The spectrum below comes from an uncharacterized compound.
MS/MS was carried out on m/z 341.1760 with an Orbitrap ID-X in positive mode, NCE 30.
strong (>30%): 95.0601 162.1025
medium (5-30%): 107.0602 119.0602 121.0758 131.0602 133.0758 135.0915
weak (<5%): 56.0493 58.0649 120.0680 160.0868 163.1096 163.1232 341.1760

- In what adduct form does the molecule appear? [M+H]+
- Formula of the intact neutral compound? C22H20N4
- Structure, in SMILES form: c1ccc(N2CCN(N=C3c4ccccc4-c4ccccc43)CC2)nc1
